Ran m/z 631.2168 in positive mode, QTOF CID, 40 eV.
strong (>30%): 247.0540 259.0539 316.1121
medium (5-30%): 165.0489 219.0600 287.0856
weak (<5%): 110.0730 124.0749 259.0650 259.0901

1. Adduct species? [2M+H]+
2. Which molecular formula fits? C16H17N3O2S
3. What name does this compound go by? 1-cyclopropyl-N-(3-methyl-2,3-dihydro-1,3-benzothiazol-2-ylidene)-5-oxopyrrolidine-3-carboxamide
4. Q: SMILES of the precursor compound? Cn1c(=NC(=O)C2CC(=O)N(C3CC3)C2)sc2ccccc21
